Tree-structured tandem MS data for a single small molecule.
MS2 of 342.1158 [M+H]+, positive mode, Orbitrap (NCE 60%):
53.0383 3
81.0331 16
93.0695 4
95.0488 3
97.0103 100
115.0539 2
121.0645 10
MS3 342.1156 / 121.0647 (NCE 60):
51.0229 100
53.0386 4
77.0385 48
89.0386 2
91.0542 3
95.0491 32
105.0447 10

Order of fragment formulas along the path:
C19H20NO3S+, minus C11H11NO2S gives C8H9O+
- Assigned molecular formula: C19H19NO3S
- Best-matching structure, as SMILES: CC(Oc1ccccc1)C(=O)N(Cc1ccoc1)Cc1cccs1
